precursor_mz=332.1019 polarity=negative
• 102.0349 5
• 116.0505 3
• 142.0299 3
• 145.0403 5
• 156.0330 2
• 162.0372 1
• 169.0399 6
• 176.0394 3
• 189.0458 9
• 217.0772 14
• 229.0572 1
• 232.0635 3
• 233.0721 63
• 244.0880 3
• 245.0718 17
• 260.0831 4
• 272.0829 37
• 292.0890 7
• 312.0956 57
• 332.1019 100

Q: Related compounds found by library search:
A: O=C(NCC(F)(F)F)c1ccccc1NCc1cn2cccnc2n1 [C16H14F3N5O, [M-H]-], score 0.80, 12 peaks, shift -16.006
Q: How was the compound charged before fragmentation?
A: [M-H]-
Q: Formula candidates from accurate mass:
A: C17H14F3N3O (+0.8 ppm), C7H12F5N9O (+2.0 ppm), C10H19F3N3O4P (+8.0 ppm); 70 CHNOPSFCl formulas within 10 ppm
Q: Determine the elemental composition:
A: C17H14F3N3O
Q: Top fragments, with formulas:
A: 312.0956 C17H12F2N3O-, 272.0829 C17H10N3O-, 233.0721 C15H9N2O-
Q: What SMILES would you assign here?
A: N#Cc1ccccc1CNc1ccccc1C(=O)NCC(F)(F)F
Q: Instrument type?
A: Bruker timsTOF Pro 2
Q: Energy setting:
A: 20 eV
Q: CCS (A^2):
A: 172.9
